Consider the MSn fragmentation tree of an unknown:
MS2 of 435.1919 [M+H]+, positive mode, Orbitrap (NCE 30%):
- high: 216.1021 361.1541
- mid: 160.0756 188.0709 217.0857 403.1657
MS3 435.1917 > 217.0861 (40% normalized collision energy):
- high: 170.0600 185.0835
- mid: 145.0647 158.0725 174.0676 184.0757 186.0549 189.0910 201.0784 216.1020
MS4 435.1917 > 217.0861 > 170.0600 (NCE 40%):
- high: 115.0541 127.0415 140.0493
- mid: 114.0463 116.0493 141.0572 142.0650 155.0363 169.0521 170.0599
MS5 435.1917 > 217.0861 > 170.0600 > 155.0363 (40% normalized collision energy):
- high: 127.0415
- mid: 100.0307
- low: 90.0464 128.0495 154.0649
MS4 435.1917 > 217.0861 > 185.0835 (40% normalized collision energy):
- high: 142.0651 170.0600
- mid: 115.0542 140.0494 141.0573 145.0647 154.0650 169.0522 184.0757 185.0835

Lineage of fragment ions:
C25H27N2O5+ -(C12H14N2O2)-> C13H13O3+
Formula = C25H26N2O5
Smiles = COC(=O)CC1c2cc(OC)c(OC)cc2CCN1C(=O)c1cc(C)c2ccccc2n1
